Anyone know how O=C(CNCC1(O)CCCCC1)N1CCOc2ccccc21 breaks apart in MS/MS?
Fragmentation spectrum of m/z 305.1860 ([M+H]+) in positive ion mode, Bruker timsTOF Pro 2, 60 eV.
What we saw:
strong (over 30%):
67.055,77.039,91.055,93.070,95.086,96.083,124.113,136.077
medium (5 to 30%):
79.054,81.057,94.066,148.076
